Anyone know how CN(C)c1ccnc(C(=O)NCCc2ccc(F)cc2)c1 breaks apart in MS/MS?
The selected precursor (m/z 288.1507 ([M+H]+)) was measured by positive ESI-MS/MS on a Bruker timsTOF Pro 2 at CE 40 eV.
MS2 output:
{"mzs": [77.039, 79.042, 80.050, 81.057, 92.049, 93.057, 94.065, 103.054, 106.053, 121.076, 123.061, 148.087],
 "intensities": [41, 29, 27, 30, 37, 36, 67, 244, 67, 999, 330, 20],
 "annotation": ["C6H5+", "C5H5N+", "C5H6N+", "", "C6H6N+", "", "", "C8H7+", "C6H6N2+", "C7H9N2+", "C8H8F+", "C8H10N3+"]}
Ion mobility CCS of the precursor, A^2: 165.1
